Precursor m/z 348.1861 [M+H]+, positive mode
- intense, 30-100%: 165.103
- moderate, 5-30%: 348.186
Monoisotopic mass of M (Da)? 347.1780
Which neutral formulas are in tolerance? C17H31ClNO2P (+2.1 ppm), C17H25N5OS (+2.4 ppm), C16H30ClN3OS (-2.8 ppm); 34 CHNOPSFCl formulas within 10 ppm
Top-ranked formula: C17H25N5OS
Elemental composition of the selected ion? C17H26N5OS+
Can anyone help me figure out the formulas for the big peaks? 165.103 C9H13N2O+
Known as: 1-(3-tert-butyl-1-methyl-1H-pyrazole-4-carbonyl)-4-(4-methyl-1,3-thiazol-2-yl)piperazine
Candidate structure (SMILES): Cc1csc(N2CCN(C(=O)c3cn(C)nc3C(C)(C)C)CC2)n1
Instrument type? Bruker timsTOF Pro 2
Which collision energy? 20 eV
Collision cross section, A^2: 187.4
